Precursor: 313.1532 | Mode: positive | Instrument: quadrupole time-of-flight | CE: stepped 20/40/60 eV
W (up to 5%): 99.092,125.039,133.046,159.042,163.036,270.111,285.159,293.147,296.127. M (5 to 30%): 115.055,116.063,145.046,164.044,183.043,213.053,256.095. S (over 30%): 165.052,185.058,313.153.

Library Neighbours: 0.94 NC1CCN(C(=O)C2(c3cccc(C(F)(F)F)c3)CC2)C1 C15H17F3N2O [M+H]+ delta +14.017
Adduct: [M+H]+
Candidate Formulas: C13H29ClN2S2 (-0.5 ppm), C13H21ClN6O (-2.0 ppm), C10H24N4O5S (-2.6 ppm), C16H19F3N2O (+3.1 ppm), C15H27ClF2S (-9.9 ppm); 35 CHNOPSFCl formulas within 10 ppm
Formula: C16H19F3N2O
Fragments: 256.095 C13H13F3NO+, 213.053 C11H8F3O+, 185.058 C10H8F3+
Groups: amide, secondary amine, benzene ring, piperazine, trifluoromethyl
Smiles: CC1CN(C(=O)C2(c3cccc(C(F)(F)F)c3)CC2)CCN1
Name: 3-methyl-1-{1-[3-(trifluoromethyl)phenyl]cyclopropanecarbonyl}piperazine
